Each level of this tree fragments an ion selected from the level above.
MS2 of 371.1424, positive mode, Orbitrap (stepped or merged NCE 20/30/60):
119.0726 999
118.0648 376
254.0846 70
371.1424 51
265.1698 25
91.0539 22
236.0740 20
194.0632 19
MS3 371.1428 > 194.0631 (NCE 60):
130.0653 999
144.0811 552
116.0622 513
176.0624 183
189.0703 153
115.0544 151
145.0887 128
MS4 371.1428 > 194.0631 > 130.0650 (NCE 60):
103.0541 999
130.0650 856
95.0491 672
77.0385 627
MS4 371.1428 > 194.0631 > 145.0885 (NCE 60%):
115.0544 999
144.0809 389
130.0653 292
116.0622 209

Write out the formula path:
C20H23N2O3S+ -(C10H11NO2)-> C10H12NOS+ -(CH4OS)-> C9H8N+
C20H23N2O3S+ -(C10H11NO2)-> C10H12NOS+ -(HOS)-> C10H11N+
adduct	[M+H]+
formula	C20H22N2O3S
smiles	CC(=O)N1CCc2ccc(S(=O)(=O)N3CCc4ccccc43)cc2CC1
